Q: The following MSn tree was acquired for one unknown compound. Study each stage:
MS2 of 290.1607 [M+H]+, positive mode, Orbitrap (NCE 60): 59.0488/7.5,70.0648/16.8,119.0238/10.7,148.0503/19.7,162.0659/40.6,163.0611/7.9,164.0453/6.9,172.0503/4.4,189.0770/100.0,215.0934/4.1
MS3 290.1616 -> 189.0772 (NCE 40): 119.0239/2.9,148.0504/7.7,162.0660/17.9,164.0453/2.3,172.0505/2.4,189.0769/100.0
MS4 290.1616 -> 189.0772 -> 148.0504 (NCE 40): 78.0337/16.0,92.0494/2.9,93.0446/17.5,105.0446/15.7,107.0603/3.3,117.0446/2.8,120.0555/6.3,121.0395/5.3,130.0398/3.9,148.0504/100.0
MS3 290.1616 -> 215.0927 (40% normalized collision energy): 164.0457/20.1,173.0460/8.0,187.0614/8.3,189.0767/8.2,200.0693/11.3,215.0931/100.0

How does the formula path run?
C14H20N5O2+ -(C5H11NO)-> C9H9N4O+ -(C2H3N)-> C7H6N3O+
C14H20N5O2+ -(C3H9NO)-> C11H11N4O+
From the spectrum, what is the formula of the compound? C14H19N5O2
Assigned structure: COCCN1CCN(c2nccc3c(=O)[nH]cnc23)CC1
